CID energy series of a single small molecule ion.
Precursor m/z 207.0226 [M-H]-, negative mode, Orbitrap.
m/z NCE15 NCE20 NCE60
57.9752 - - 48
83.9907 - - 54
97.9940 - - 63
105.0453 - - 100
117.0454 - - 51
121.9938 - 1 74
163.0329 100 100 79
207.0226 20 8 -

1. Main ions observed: 163.0329 C8H7N2S-; 121.9938 C5H2N2S-
2. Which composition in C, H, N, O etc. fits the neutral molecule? C9H8N2O2S
3. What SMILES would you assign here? O=C(O)c1c(C2CC2)nc2sccn12
4. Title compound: 6-cyclopropylimidazo[2,1-b][1,3]thiazole-5-carboxylic acid
